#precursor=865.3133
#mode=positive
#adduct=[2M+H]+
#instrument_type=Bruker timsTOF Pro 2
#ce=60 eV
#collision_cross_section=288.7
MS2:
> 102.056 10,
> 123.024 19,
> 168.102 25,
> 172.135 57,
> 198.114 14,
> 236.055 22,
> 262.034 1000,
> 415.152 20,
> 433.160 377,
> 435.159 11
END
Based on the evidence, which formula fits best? C22H25FN2O4S
What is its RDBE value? 11
Structure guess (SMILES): c1(F)cccc(C(=O)Nc2cc(C)c(C(=O)N3CC(C)OC4(CCOCC4)C3)s2)c1
